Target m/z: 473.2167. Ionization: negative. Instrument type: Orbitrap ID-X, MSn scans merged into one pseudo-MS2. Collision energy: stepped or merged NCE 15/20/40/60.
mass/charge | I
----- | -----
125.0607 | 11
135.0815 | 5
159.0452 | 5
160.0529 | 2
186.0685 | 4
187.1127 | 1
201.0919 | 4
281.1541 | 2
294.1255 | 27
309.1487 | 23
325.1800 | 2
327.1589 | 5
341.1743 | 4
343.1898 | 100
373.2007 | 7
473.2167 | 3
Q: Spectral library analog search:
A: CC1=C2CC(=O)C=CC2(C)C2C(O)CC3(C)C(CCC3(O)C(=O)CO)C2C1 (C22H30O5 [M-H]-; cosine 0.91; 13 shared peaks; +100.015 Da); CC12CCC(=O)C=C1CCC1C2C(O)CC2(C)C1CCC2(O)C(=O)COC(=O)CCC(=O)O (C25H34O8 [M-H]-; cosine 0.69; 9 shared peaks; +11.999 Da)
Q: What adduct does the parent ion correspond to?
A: [M-H]-
Q: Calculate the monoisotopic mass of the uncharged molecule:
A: 474.2254
Q: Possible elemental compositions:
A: C12H28F6N10O3 (-2.2 ppm), C13H35N10O5PS (-2.2 ppm), C26H34O8 (-2.9 ppm); 102 CHNOPSFCl formulas within 5 ppm
Q: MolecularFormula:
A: C26H34O8
Q: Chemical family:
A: Lipids and lipid-like molecules > Steroids and steroid derivatives > Pregnane steroids
Q: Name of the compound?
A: Methylprednisolone hemisuccinate
Q: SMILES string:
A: CC1CC2C(C(O)CC3(C)C2CCC3(O)C(=O)COC(=O)CCC(=O)O)C2(C)C=CC(=O)C=C12
